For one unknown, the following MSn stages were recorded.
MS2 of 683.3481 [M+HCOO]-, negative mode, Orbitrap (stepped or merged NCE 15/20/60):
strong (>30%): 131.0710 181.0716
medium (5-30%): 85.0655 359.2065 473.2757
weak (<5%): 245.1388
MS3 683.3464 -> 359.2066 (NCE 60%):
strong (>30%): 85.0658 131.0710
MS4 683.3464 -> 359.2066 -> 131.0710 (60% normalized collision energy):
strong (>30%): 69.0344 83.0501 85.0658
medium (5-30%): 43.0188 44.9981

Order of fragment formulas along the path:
C31H55O16- -(C13H24O9)-> C18H31O7- -(C12H20O4)-> C6H11O3-
Anyone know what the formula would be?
C30H54O14
What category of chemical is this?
Depsipeptides
Inferred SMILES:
C(=O)(OCC(O)C(O)C(O)C(O)CO)C(OC(=O)C(OC(=O)C(OC(=O)C(O)C(C)CC)C(C)CC)C(C)CC)C(C)CC
